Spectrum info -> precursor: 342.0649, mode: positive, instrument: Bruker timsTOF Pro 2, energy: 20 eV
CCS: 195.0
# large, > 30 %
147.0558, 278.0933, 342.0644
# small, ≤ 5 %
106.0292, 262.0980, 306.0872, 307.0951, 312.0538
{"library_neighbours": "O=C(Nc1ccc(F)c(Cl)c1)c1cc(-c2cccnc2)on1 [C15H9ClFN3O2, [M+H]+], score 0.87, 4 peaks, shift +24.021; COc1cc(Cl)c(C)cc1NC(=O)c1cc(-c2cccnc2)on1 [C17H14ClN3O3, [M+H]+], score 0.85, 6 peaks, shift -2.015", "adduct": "[M+H]+", "formula": "C17H12ClN3O3", "fragments": "278.0933 C16H12N3O2+, 147.0558 C8H7N2O+", "smiles": "O=C(Nc1cc(Cl)cc2c1OCC2)c1cc(-c2cccnc2)on1"}
